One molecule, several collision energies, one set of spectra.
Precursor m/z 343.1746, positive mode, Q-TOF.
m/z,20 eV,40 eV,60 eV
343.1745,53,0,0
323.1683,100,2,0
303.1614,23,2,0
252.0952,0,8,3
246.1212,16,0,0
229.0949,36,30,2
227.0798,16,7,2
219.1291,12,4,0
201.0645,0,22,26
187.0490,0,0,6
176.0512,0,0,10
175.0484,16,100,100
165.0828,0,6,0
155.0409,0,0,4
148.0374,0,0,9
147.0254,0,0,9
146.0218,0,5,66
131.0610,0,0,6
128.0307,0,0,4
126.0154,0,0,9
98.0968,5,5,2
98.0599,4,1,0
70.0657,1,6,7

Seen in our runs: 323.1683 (C16H21F2N4O+) tops the low-energy scan, 175.0484 (C7H6F3N2+) tops the high-energy scan.
adduct: [M+H]+
formula: C16H21F3N4O
smiles: O=C(CNC1CC1)NC1CCN(c2ccc(C(F)(F)F)cn2)CC1
name: 2-(cyclopropylamino)-N-{1-[5-(trifluoromethyl)pyridin-2-yl]piperidin-4-yl}acetamide
